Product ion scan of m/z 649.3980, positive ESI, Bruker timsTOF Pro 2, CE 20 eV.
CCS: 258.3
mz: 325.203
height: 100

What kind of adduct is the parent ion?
[2M+H]+
State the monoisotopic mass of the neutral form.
324.1950
What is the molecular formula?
C19H24N4O
